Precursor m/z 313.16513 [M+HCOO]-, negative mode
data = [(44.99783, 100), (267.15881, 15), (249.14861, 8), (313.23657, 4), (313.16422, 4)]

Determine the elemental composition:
C15H24O4
Name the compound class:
Organoheterocyclic compounds / Oxepanes
Translate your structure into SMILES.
C=C(C)C1CC(O)C(C)C12CC(O)C1(C)OC1C2O
Instrument:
Orbitrap ID-X
Energy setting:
15% (normalized)
